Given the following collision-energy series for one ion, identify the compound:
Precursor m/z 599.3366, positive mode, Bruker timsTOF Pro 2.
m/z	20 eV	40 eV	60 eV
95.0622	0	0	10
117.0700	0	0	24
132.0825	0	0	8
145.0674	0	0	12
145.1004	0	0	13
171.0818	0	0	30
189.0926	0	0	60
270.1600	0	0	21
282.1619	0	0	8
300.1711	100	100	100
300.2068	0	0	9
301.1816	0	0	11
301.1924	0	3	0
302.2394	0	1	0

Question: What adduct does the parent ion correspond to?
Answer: [2M+H]+
Question: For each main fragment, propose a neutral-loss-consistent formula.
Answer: 300.1711 C17H22N3O2+, 270.1600 C16H20N3O+, 189.0926 C12H13O2+, 171.0818 C12H11O+, 145.1004 C11H13+, 145.0674 C10H9O+, 117.0700 C9H9+
Question: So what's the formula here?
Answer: C17H21N3O2
Question: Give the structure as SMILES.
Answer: n1[nH]c(C)c(NC(=O)c2cccc(C3CCCOC3)c2)c1C
